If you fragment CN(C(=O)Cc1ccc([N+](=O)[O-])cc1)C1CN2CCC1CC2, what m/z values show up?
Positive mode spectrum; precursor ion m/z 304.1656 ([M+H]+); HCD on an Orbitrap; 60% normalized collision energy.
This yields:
42.0337 <19>, 54.0336 <15>, 55.0540 <64>, 56.0493 <40>, 68.0492 <35>, 69.0570 <14>, 78.0462 <36>, 79.0540 <46>, 81.0696 <91>, 82.0649 <100>, 95.0727 <16>, 106.0411 <48>, 108.0806 <12>, 110.0962 <97>, 136.0393 <72>, 177.0661 <30>
